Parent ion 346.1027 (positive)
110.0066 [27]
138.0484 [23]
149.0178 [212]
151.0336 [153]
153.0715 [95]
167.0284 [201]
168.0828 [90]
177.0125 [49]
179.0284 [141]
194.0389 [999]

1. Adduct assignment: [M+H]+
2. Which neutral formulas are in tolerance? C17H16FN3O2S (+2.0 ppm), C22H13F2NO (-3.2 ppm), C14H12FN7O3 (-9.1 ppm); 83 CHNOPSFCl formulas within 10 ppm
3. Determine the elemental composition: C17H16FN3O2S
4. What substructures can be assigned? amide, methoxy, benzene ring, pyridine, aryl fluoride
5. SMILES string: COc1cc(C(C)NC(=O)c2cnc3snc(C)c3c2)ccc1F
6. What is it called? N-[1-(4-fluoro-3-methoxyphenyl)ethyl]-3-methyl-[1,2]thiazolo[5,4-b]pyridine-5-carboxamide
7. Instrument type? Bruker timsTOF Pro 2
8. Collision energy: 40 eV
9. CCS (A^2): 188.0
